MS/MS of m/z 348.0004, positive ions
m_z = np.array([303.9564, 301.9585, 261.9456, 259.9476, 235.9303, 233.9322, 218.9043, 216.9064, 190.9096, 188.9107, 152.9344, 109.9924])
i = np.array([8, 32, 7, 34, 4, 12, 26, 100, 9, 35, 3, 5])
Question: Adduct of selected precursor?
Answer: [M+H]+
Question: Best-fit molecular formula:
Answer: C13H15BrClNO3
Question: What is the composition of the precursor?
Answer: C13H16BrClNO3+
Question: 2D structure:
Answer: c1(Br)cccc(C(=O)NC(C)CC(=O)OCC)c1Cl
Question: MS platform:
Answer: Bruker timsTOF Pro 2
Question: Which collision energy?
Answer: stepped 20/40/60 eV
Question: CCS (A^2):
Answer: 167.3
